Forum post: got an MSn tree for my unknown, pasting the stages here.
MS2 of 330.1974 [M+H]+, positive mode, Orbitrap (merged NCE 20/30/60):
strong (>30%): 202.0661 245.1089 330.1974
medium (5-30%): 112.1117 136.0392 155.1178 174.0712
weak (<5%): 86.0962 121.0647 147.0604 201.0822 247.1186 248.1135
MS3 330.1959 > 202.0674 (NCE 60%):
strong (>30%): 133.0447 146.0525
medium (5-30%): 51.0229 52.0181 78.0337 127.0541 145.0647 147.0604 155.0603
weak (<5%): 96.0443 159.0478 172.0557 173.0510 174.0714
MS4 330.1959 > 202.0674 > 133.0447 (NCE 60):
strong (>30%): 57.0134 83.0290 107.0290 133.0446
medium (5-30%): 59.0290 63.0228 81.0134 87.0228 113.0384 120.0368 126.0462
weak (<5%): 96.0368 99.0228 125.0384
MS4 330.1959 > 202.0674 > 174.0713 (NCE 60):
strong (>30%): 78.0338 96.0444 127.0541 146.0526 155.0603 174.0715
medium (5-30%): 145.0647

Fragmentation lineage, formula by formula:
C19H25FN3O+ -(C7H16N2)-> C12H9FNO+ -(CO)-> C11H9FN+
Formula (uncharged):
C19H24FN3O
Enter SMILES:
Cn1cc(-c2ccc(F)cc2)cc1C(=O)NCCN1CCCCC1
Known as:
4-(4-FLUOROPHENYL)-1-METHYL-N-[2-(PIPERIDIN-1-YL)ETHYL]-1H-PYRROLE-2-CARBOXAMIDE
